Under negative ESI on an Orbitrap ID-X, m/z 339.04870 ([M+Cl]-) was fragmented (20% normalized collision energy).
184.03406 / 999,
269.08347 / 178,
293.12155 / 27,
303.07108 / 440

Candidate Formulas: C14H13FN4OS (-0.4 ppm), C12H16O9 (-0.4 ppm), C16H17ClN2S (-2.6 ppm), C10H16ClF3N2O3 (-2.8 ppm), C11H14F2N4O2S (-4.1 ppm); 30 CHNOPSFCl formulas within 5 ppm
Formula: C14H13FN4OS
Fragments: 303.07108 C14H12FN4OS-
Smiles: O=C(NNC(=S)Nc1ccc(F)cc1)Nc1ccccc1
